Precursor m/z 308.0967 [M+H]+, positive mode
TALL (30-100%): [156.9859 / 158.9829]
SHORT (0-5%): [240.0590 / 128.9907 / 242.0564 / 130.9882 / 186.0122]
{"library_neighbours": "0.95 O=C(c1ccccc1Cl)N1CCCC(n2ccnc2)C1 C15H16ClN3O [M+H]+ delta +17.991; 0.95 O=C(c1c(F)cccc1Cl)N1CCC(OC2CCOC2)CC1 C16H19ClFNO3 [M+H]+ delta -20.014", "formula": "C15H15ClFN3O", "smiles": "O=C(c1ccc(F)cc1Cl)N1CCCC(n2ccnc2)C1", "name": "1-(2-chloro-4-fluorobenzoyl)-3-(1H-imidazol-1-yl)piperidine", "instrument": "Bruker timsTOF Pro 2", "collision_energy": "40 eV", "ccs": "164.7"}
